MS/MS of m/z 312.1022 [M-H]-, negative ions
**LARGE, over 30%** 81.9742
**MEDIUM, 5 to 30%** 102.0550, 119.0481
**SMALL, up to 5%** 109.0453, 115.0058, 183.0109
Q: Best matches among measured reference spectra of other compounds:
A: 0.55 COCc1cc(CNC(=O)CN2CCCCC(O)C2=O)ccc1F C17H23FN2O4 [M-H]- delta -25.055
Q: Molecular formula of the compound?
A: C13H19N3O4S
Q: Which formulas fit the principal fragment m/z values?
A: 102.0550 C4H8NO2-; 81.9742 C3NS-
Q: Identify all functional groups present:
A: carboxylic acid; amide; methoxy; tertiary amine
Q: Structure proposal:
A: CCN(CC(=O)O)C1CC(NC(=O)c2cc(OC)ns2)C1
Q: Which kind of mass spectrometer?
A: Bruker timsTOF Pro 2
Q: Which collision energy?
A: 60 eV
Q: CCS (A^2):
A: 193.9
